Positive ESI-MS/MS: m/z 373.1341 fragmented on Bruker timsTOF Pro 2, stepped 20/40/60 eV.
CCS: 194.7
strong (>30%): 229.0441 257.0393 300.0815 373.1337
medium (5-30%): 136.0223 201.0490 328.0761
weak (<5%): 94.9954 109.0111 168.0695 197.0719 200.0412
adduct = [M+H]+
fragments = 328.0761 C16H14N3O3S+, 300.0815 C15H14N3O2S+, 257.0393 C13H9N2O2S+, 229.0441 C12H9N2OS+, 201.0490 C11H9N2S+
neutral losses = C2H7N (dimethylamine or ethylamine) to 328.0761
formula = C18H20N4O3S
rdbe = 11
groups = amide; furan; thiophene; pyrimidine
smiles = Cc1nc(-c2ccco2)nc2sc(C(=O)NC(C)C(=O)N(C)C)c(C)c12
name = 2-{[2-(furan-2-yl)-4,5-dimethylthieno[2,3-d]pyrimidin-6-yl]formamido}-N,N-dimethylpropanamide
